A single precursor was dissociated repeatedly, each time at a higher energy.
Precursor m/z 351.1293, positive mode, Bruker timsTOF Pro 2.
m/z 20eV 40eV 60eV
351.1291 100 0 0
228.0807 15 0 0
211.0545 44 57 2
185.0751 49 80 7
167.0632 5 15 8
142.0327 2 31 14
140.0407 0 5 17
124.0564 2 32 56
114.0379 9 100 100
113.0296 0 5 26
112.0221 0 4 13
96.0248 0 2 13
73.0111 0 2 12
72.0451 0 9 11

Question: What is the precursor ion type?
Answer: [M+H]+
Question: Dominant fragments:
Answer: 228.0807 C9H14N3O2S+; 167.0632 C8H11N2S+; 140.0407 C6H8N2S+; 124.0564 C7H7FN+; 96.0248 C5H3FN+; 72.0451 C3H6NO+
Question: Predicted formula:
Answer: C16H19FN4O2S
Question: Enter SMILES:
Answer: Cc1csc(C2CN(C(=O)NC(C)c3cncc(F)c3)CCO2)n1
Question: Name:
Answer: N-[1-(5-fluoropyridin-3-yl)ethyl]-2-(4-methyl-1,3-thiazol-2-yl)morpholine-4-carboxamide
